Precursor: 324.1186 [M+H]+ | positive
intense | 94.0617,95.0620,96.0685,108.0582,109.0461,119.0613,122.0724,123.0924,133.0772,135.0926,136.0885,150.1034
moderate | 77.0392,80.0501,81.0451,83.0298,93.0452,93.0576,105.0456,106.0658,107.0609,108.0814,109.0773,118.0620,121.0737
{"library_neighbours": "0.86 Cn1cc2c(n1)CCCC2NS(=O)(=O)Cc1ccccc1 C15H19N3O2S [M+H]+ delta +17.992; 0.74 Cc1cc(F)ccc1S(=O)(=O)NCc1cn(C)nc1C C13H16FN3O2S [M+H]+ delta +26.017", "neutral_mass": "323.1104", "formula": "C15H18FN3O2S", "fragments": "109.0461 C7H6F+; 96.0685 C5H8N2+; 93.0452 C5H5N2+", "smiles": "Cn1ncc2c1CCCC2NS(=O)(=O)Cc1ccccc1F", "name": "1-(2-fluorophenyl)-N-(1-methyl-4,5,6,7-tetrahydro-1H-indazol-4-yl)methanesulfonamide", "instrument": "Bruker timsTOF Pro 2", "collision_energy": "60 eV", "ccs": "172.3"}
